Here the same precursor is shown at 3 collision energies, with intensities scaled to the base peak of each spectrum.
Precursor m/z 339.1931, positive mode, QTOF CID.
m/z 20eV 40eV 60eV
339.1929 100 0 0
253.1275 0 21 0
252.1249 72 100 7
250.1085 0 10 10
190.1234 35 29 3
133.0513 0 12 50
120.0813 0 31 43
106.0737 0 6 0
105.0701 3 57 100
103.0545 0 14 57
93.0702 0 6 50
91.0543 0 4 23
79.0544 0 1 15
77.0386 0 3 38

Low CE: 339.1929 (C18H23N6O+) most intense. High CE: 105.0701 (C8H9+) most intense.
ADDUCT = [M+H]+
FORMULA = C18H22N6O
SMILES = c1nc(NCc2ccccc2CN2CCC(O)C2)c2cnn(C)c2n1
